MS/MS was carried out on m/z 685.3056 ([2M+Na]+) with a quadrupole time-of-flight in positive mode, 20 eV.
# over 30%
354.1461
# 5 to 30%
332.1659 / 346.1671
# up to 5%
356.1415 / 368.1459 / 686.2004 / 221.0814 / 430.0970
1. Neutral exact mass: 331.1566
2. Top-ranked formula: C14H25N3O4S
3. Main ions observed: 354.1461 C14H25N3NaO4S+
4. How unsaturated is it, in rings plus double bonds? 4
